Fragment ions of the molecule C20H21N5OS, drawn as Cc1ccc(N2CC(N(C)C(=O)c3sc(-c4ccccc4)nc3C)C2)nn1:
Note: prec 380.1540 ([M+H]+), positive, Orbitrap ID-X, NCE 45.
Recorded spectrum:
- over 30%: 148.0867, 202.0322
- 5 to 30%: 174.0372
- up to 5%: 121.0757, 122.0710, 215.0641, 277.1130, 293.0867, 380.1555
